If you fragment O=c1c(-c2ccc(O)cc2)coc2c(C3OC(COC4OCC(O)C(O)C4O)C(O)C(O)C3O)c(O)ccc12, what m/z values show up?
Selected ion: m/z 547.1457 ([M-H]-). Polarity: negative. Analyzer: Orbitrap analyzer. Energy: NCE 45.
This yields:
high (above 30% of base peak): 267.066, 295.061
mid (5-30%): 277.050
low (below 5%): 307.061, 325.071
